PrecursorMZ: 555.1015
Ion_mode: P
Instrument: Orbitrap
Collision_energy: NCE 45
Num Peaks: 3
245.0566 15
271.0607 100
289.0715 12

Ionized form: [M+Na]+. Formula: C27H20N2O10. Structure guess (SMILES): COc1ccc(C(=O)OC2C=COC=C3C=C4C(=O)N(C)C(=O)C(=O)N4C32)cc1Oc1cc(C=O)ccc1O. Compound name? Dethiosecoemestrin.
